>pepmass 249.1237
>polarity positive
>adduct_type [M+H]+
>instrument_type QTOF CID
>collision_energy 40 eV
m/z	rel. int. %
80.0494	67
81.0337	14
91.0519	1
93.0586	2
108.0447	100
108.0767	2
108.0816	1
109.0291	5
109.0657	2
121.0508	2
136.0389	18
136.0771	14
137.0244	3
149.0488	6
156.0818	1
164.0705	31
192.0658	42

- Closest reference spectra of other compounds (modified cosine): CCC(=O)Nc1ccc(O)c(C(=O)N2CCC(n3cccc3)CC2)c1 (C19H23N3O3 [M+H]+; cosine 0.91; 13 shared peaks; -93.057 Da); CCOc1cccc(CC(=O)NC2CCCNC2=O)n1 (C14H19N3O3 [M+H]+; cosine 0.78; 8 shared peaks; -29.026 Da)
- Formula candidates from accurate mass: C13H16N2O3 (+1.3 ppm), C10H17FN2O4 (-3.3 ppm), C7H17N6O2P (+5.5 ppm), C12H21ClO3 (-6.0 ppm), C8H16F4N2O2 (+6.6 ppm); 11 CHNOPSFCl formulas within 10 ppm
- Formula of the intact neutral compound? C13H16N2O3
- What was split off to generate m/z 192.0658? C3H7N
- Top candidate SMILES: CCC(=O)Nc1ccc(O)c(C(=O)NC2CC2)c1
